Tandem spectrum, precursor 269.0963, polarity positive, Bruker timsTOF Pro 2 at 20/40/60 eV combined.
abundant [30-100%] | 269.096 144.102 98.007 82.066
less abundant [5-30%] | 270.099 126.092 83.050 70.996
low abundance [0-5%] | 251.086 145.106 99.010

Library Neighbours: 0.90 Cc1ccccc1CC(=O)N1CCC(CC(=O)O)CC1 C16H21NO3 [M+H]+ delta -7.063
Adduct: [M+H]+
Neutral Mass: 268.0882
Formula: C12H16N2O3S
Fragments: 144.102 C7H14NO2+; 126.092 C7H12NO+; 98.007 C4H4NS+; 83.050 C5H7O+; 82.066 C5H8N+
Rdbe: 6
Groups: carboxylic acid, amide, piperidine, thiazole
Smiles: O=C(O)CC1CCN(C(=O)Cc2cscn2)CC1
